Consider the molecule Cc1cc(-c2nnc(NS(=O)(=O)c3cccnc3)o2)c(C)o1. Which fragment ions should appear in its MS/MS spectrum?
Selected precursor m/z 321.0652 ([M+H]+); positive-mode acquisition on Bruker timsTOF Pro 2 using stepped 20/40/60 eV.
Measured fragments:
High (> 30 %) at m/z 185.003, 179.070, 79.042 [C5H5N+], 321.066 [C13H13N4O4S+], 110.061.
Mid (5–30 %) at m/z 137.072 [C7H9N2O+], 121.053, 178.061 [C8H8N3O2+], 187.000, 120.045.
Low (≤ 5 %) at m/z 164.046 [C7H6N3O2+], 257.104, 78.034 [C5H4N+], 95.037, 144.013 [C5H6NO2S+], 121.041 [C6H5N2O+].
CCS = 182.0
